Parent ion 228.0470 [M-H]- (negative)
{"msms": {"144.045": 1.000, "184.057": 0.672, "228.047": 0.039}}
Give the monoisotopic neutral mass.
229.0550
What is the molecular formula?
C10H9F2NO3
Elemental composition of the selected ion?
C10H8F2NO3-
Fragment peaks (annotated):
184.057 C9H8F2NO-, 144.045 C9H6NO-
Please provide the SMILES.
CC(=O)Nc1ccccc1C(F)(F)C(=O)O
Instrument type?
Orbitrap ID-X
CE:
NCE 20
